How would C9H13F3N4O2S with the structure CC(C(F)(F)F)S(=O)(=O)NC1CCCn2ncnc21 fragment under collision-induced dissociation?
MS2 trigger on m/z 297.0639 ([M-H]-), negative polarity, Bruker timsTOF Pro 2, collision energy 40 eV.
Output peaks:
(173.0840 : 100), (237.0465 : 74) (C9H9N4O2S-), (63.9633 : 42) (O2S-), (68.0260 : 29) (C2H2N3-), (147.0677 : 16), (201.0442 : 14) (C6H9N4O2S-), (137.0829 : 8) (C6H9N4-), (135.0681 : 6) (C6H7N4-),
(140.9834 : 3) (C3H3F2O2S-), (77.9662 : 3) (NO2S-), (158.0593 : 2), (183.0344 : 2) (C6H7N4OS-), (182.0261 : 2) (C6H7F3NS-)
